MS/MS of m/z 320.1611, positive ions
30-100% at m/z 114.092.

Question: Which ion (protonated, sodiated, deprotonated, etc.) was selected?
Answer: [M+H]+
Question: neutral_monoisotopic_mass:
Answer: 319.1532
Question: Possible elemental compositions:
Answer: C16H21N3O4 (+1.9 ppm), C11H21F4N3O3 (+6.0 ppm), C17H22FN3S (+6.2 ppm); 30 CHNOPSFCl formulas within 10 ppm
Question: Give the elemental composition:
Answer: C16H21N3O4
Question: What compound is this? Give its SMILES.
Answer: COc1ccc(-c2noc(CN3CCOCC3C)n2)cc1OC
Question: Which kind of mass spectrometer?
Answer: Bruker timsTOF Pro 2
Question: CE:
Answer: 40 eV
Question: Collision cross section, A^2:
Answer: 183.1
